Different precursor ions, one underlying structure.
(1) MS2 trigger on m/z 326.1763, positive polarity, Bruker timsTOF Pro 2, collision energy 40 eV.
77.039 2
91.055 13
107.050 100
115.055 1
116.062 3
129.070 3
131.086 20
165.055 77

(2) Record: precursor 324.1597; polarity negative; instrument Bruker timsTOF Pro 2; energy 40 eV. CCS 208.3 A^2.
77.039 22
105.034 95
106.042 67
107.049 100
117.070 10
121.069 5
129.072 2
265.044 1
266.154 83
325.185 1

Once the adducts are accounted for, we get 325.1690 from 326.1763 as [M+H]+, 325.1670 from 324.1597 as [M-H]-.
Which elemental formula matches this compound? C20H23NO3. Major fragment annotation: from the [M+H]+ precursor, 165.055 C9H9O3+, 131.086 C10H11+, 129.070 C10H9+, 107.050 C7H7O+, 91.055 C7H7+. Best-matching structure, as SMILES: c1cc(CN(C)CC2CC2c2ccccc2)ccc1OCC(=O)O.
